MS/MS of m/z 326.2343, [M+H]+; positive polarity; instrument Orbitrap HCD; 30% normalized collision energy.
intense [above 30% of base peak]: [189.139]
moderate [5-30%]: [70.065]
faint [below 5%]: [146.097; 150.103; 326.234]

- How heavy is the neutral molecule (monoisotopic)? 325.2266
- Which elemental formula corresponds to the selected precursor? C19H28N5+
- Can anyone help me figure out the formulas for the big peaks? 189.139 C12H17N2+, 146.097 C10H12N+, 70.065 C4H8N+
- Composition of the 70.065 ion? C4H8N+
- If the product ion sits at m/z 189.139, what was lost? C7H11N3
- What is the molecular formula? C19H27N5
- DBE: 9
- Chemical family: Diazinanes / Piperazines
- Please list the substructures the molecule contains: tertiary amine; aniline nitrogen; benzene ring; piperazine
- Deduced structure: C1CN(c2ccccc2C)CCN1CCc1nnc2n1CCCC2
- Library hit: Dapiprazole
